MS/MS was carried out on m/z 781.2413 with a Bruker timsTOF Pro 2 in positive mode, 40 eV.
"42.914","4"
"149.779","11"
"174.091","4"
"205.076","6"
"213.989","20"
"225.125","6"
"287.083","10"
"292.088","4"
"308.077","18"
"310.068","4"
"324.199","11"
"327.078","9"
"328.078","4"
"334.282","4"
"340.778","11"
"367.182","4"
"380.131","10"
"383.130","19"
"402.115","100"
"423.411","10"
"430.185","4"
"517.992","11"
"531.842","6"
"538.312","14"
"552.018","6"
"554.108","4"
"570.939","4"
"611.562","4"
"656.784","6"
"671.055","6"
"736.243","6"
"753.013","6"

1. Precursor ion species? [2M+Na]+
2. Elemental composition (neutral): C19H22FNO4S
3. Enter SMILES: COc1ccccc1S(=O)(=O)N1CC(c2cccc(F)c2)OCC1(C)C
